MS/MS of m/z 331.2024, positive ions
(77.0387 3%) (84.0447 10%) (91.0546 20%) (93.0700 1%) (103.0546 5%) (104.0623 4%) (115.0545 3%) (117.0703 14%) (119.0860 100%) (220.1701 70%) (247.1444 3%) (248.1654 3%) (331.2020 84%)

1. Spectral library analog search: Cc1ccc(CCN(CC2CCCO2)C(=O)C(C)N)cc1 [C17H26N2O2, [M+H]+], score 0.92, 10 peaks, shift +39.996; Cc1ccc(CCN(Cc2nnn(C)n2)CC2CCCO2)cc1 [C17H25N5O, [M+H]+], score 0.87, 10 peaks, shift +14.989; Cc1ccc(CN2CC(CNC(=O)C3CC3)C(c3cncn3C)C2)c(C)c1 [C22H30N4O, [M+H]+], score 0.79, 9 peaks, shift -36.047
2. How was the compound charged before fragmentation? [M+H]+
3. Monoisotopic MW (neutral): 330.1943
4. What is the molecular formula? C19H26N2O3
5. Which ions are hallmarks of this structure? 91.0546 = benzyl/tropylium, 77.0387 = phenyl
6. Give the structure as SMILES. Cc1ccc(CCN(CC2CCCO2)C(=O)C2CCC(=O)N2)cc1
7. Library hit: N-[2-(4-methylphenyl)ethyl]-5-oxo-N-[(oxolan-2-yl)methyl]pyrrolidine-2-carboxamide
8. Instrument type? Bruker timsTOF Pro 2
9. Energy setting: 20/40/60 eV combined
10. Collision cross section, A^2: 179.0
